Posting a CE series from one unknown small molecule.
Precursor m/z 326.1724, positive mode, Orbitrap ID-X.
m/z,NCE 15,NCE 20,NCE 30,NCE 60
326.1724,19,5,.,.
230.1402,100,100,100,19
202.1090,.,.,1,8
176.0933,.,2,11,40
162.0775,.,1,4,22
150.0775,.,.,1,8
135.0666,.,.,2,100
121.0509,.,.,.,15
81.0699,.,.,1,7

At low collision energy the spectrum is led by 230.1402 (C12H16N5+); at high energy, 135.0666 (C6H7N4+) takes over.
adduct	[M+H]+
formula	C16H19N7O
smiles	Cc1nnc2c(N3CCCC(COc4ncccn4)C3)nccn12
